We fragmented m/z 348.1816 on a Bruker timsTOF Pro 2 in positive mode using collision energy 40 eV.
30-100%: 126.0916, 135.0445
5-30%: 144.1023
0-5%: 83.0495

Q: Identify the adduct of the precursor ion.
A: [M+H]+
Q: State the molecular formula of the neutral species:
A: C19H25NO5
Q: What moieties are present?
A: ester, amide, benzene ring, piperidine
Q: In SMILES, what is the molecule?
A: CC(C)OC(=O)CC1CCCN(C(=O)Cc2ccc3c(c2)OCO3)C1
Q: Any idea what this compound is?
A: propan-2-yl 2-{1-[2-(1,3-dioxaindan-5-yl)acetyl]piperidin-3-yl}acetate
